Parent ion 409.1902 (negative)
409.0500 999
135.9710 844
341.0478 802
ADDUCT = [M+Cl]-
FORMULA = C21H30N2O4
SMILES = COc1ccc(C(=O)N2CCCC2C(=O)NCC2CCOC2C(C)C)cc1
INSTRUMENT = Orbitrap ID-X
COLLISION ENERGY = NCE 20
